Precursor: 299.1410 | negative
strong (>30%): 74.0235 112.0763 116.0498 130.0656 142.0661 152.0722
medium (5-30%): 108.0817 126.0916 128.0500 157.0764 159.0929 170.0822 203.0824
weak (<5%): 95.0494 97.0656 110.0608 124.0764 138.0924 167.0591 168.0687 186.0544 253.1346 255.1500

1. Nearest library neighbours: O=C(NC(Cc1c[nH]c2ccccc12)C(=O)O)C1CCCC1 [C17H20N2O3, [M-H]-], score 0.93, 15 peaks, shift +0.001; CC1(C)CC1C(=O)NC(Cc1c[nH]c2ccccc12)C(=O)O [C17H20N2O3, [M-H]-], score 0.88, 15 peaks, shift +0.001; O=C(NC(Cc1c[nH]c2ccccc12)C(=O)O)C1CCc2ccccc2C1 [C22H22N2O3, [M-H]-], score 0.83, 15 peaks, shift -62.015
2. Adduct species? [M-H]-
3. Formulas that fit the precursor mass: C11H26Cl2N4O (-0.3 ppm), C17H20N2O3 (+2.9 ppm), C11H22F2N2O5 (-4.7 ppm), C17H20F4 (-6.1 ppm), C11H21N6O2P (+6.4 ppm); 32 CHNOPSFCl formulas within 10 ppm
4. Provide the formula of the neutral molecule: C17H20N2O3
5. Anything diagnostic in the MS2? 74.0235 = glycinate
6. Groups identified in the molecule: carboxylic acid; amide; benzene ring; indole
7. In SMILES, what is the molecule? O=C(O)C(Cc1c[nH]c2ccccc12)NC(=O)C(C)C1CC1
8. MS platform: Bruker timsTOF Pro 2
9. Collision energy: 40 eV
10. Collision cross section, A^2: 173.6
